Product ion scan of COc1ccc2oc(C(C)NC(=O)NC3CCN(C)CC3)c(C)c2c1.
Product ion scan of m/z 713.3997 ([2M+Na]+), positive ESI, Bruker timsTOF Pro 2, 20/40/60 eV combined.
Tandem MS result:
ProductMz:
137.1052 189.0906 211.0752 254.0782 368.1952
Height:
10 8 3 3 100
Ion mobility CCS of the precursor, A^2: 269.1
